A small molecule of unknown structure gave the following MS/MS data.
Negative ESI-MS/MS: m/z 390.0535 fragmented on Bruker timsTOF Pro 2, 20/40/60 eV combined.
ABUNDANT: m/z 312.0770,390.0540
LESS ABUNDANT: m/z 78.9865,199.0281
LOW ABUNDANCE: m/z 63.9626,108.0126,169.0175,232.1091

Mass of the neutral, [M-H]- basis: 390.0535 + 1.0073 = 391.0608 Da
formula_candidates=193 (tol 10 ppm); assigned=C14H18ClN3O6S; error=+0.7 ppm; rdbe=7
Fragment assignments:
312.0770 C13H15ClN3O4-, loss of CH2O2S
232.1091 C12H14N3O2-, loss of C2H3ClO4S
199.0281 C8H8ClN2O2-, loss of C6H9NO4S
169.0175 C7H6ClN2O-, loss of C7H11NO5S
108.0126 C2H6NO2S-, loss of C12H11ClN2O4
78.9865 CH3O2S-, loss of C13H14ClN3O4
Product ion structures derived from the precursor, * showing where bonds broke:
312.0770 *N(CC(=O)O)CC1CN(C(=O)c2ccc(Cl)cn2)CCO1
199.0281 *OCCN(*)C(=O)c1ccc(Cl)cn1
78.9865 *S(C)(=O)=O
Compound: C1(CN(CC(=O)O)S(C)(=O)=O)CN(C(=O)c2ccc(Cl)cn2)CCO1; Formula: C14H18ClN3O6S
Why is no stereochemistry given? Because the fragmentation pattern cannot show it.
